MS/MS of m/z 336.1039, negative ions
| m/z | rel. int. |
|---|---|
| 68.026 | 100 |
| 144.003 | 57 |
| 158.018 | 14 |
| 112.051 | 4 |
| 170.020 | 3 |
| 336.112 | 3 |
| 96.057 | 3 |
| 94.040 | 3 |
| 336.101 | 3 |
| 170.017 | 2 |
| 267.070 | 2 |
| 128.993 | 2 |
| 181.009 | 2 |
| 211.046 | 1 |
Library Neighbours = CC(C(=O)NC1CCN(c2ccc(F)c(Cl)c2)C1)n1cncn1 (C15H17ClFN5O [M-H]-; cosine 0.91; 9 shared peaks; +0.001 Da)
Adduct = [M-H]-
Formula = C15H17ClFN5O
Smiles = CC(C(=O)NC1CCN(c2ccc(Cl)c(F)c2)C1)n1cncn1
Instrument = Bruker timsTOF Pro 2
Collision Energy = 40 eV
Ccs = 180.6
